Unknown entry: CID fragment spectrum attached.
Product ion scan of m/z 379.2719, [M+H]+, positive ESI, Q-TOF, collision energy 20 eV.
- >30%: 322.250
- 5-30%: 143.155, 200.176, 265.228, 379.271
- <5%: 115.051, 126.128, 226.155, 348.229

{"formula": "C20H34N4O3", "smiles": "CNC(=O)NCC(=O)NCC1CCC(CNC(=O)C2CCC3CC3C2)CC1"}
